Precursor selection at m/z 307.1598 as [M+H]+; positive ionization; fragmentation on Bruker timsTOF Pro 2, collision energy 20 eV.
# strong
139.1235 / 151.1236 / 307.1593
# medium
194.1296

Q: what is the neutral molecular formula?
C15H22N4OS
Deduce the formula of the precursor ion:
C15H23N4OS+
Fragment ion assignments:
194.1296 C10H16N3O+, 151.1236 C9H15N2+, 139.1235 C8H15N2+
Which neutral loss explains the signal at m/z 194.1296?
C5H7NS
Key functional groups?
urea; thiophene; pyrazole
Give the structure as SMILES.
CCc1nn(C)c(CC)c1CNC(=O)NCc1cccs1
